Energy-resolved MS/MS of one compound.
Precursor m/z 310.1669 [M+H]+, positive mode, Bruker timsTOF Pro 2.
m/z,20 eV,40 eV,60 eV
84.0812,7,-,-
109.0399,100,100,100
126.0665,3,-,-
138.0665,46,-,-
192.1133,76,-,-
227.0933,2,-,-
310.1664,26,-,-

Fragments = 192.1133 C10H14N3O+; 138.0665 C6H8N3O+; 109.0399 C5H5N2O+
Formula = C17H19N5O
Smiles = Cn1ccc(C(=O)N2CCC(Nc3ccccc3C#N)CC2)n1
Name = 2-{[1-(1-methyl-1H-pyrazole-3-carbonyl)piperidin-4-yl]amino}benzonitrile
